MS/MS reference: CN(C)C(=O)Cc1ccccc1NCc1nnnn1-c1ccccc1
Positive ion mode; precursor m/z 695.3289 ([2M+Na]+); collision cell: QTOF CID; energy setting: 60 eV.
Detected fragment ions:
Ion m/z: 118.0658, 146.0618, 213.1004, 359.1593
abundance: 57, 51, 999, 70
annotation: C8H8N+, C9H8NO+, C11H14N2NaO+, C18H20N6NaO+
CCS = 259.6
